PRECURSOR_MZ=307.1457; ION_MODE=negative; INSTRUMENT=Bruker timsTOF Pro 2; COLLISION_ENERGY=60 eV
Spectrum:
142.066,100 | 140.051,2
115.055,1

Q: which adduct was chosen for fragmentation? [M-H]-. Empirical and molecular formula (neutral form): C19H20N2O2. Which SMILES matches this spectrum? O=C(CNC(=O)C1CC=CCC1)Nc1cccc2ccccc12.
